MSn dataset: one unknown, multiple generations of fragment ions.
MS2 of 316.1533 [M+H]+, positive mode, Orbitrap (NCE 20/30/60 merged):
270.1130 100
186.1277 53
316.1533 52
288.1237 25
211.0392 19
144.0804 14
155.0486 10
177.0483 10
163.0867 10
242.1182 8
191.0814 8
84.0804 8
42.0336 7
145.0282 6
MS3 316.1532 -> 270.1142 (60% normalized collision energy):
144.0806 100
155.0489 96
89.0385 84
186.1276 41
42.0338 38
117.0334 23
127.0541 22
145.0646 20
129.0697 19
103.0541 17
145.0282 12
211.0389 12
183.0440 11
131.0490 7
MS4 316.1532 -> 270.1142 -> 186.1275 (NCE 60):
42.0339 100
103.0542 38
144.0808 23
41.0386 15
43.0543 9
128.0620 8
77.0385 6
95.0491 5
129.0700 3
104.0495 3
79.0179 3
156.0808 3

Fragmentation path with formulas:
C18H22NO4+ -(C2H6O)-> C16H16NO3+ -(C3O3)-> C13H16N+
Molecular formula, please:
C18H21NO4
Please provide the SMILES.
CCCn1c(C)c(C(=O)OCC)c(O)c(-c2ccccc2)c1=O
